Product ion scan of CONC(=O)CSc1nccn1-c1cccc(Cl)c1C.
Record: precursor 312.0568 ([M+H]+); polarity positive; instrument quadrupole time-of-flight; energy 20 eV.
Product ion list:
big peaks (above 30% of base peak)	178.0424, 237.0252 [C11H10ClN2S+], 265.0204 [C12H10ClN2OS+], 312.0572 [C13H15ClN3O2S+]
mid-size peaks (5-30%)	164.0267, 191.0375 [C10H8ClN2+], 202.0570, 224.0175, 280.0313 [C12H11ClN3OS+]
small peaks (below 5%)	204.0462, 222.0023, 223.0094 [C10H8ClN2S+]
